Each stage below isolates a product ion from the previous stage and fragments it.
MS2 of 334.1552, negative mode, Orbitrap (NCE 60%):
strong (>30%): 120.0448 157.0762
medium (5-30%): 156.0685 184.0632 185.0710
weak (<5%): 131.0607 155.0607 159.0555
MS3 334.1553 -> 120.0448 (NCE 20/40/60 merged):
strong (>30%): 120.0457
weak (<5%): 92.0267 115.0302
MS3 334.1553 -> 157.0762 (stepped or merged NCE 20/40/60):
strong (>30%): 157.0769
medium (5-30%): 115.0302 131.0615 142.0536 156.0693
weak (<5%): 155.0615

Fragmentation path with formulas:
C20H20N3O2- -(C13H14N2O)-> C7H6NO-
C20H20N3O2- -(C10H11NO2)-> C10H9N2-
1. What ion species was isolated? [M-H]-
2. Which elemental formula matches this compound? C20H21N3O2
3. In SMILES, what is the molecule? CCOc1ccc(N2CC(c3nc4ccc(C)cc4[nH]3)CC2=O)cc1
